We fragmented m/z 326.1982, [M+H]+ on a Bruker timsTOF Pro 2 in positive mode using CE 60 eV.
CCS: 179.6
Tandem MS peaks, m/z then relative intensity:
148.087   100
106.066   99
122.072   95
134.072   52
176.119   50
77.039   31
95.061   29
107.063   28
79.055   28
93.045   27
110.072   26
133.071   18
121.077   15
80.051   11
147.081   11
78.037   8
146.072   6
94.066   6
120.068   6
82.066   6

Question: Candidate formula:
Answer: C18H23N5O
Question: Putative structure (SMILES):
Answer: Cc1cnc(C(=O)NC2CCCN(c3ccc(C)nn3)C2)c(C)c1
